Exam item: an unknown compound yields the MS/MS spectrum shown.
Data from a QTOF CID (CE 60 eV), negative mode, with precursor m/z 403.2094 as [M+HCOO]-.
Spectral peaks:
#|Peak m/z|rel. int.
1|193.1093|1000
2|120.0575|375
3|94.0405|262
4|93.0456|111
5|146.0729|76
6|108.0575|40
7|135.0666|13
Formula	C18H26N6O2
Smiles	CCn1nc(C)c(CC(=O)NC2CCOCC2Nc2ccncn2)c1C
